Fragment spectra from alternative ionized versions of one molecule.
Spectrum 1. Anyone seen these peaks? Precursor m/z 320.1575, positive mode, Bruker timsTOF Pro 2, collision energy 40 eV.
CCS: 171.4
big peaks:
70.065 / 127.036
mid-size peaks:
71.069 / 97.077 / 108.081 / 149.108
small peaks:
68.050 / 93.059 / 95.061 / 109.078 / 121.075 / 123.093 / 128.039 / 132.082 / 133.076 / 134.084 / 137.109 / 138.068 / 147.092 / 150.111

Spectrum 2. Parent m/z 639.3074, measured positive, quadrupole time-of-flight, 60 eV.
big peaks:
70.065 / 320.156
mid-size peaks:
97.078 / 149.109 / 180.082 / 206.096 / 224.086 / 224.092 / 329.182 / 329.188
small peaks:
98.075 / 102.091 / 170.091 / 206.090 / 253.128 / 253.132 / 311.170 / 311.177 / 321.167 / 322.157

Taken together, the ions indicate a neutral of 319.1502 from 320.1575 as [M+H]+; 319.1501 from 639.3074 as [2M+H]+.
Formula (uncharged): C17H19F2N3O. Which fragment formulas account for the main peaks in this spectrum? from the [M+H]+ precursor, 127.036 C7H5F2+; 97.077 C5H9N2+; 70.065 C4H8N+. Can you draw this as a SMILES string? Cc1n[nH]c(C)c1C1CCCN1C(=O)Cc1ccc(F)c(F)c1. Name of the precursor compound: 2-(3,4-difluorophenyl)-1-[2-(3,5-dimethyl-1H-pyrazol-4-yl)pyrrolidin-1-yl]ethan-1-one.
